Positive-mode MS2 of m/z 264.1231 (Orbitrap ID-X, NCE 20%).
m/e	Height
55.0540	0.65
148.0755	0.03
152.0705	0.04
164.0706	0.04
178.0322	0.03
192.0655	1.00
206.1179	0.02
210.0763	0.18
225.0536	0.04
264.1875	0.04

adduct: [M+H]+
formula: C14H17NO4
smiles: Cc1ccc(C(=O)O)cc1NC(=O)COCC1CC1
